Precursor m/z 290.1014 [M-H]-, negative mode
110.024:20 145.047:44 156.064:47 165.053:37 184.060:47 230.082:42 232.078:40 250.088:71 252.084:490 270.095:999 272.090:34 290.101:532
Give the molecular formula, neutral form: C13H16F3NO3
Count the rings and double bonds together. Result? 5
Structure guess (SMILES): O=C(NCC1(O)CCCC(C(F)(F)F)C1)c1ccco1
Which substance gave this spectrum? N-{[1-hydroxy-3-(trifluoromethyl)cyclohexyl]methyl}furan-2-carboxamide
Instrument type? Bruker timsTOF Pro 2
Which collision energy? stepped 20/40/60 eV
Collision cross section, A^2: 161.3
